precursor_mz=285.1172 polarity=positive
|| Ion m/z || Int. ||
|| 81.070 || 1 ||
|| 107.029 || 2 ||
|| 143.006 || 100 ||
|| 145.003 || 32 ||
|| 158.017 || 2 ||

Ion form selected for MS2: [M+H]+
Neutral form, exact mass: 284.1092
Which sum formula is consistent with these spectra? C14H18ClFN2O
Which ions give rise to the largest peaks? 143.006 C7H5ClF+
Fragment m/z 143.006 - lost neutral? C7H14N2O
Annotation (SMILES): NC(=O)C1CCCCC1NCc1ccc(Cl)cc1F
MS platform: Bruker timsTOF Pro 2
Collision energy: 40 eV
CCS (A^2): 163.9
